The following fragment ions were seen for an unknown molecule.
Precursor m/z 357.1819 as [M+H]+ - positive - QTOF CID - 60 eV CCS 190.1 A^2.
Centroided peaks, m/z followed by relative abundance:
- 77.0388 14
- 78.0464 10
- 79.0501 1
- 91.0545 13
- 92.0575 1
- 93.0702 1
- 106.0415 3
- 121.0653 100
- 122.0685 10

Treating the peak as [M+H]+ leaves a neutral of 357.1819 - 1.0073 = 356.1746 Da.
Candidates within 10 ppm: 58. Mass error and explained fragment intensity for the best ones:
C17H25FN2O5 -0.4 ppm, 100%
C13H24N8O2S +0.9 ppm, 100%
C20H24N2O4 +2.9 ppm, 100%
C15H25ClN6O2 +5.3 ppm, 100%
Parsimony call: C20H24N2O4 (+2.9 ppm, RDBE 10) beats C17H25FN2O5, which covers the fragments equally but needs more heteroatom kinds.
Major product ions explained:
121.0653 C8H9O+, loss of C12H16N2O3; methoxybenzyl
91.0545 C7H7+, loss of C13H18N2O4; benzyl/tropylium
78.0464 C6H6+, loss of C14H19N2O4
77.0388 C6H5+, loss of C14H20N2O4; phenyl
Assigned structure COc1ccc(CN(C)CC(=O)Nc2ccc3c(c2)OCCCO3)cc1; molecular formula C20H24N2O4.
